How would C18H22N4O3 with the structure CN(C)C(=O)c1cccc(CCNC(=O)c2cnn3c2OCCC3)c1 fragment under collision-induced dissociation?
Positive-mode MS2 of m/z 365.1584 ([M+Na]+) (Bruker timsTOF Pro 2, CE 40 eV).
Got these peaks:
98.0215 = 6 | 185.0830 = 37 | 198.0882 = 13 | 199.0949 = 39 | 205.0604 = 17 | 316.1404 = 7 | 337.1243 = 48 | 365.1589 = 100
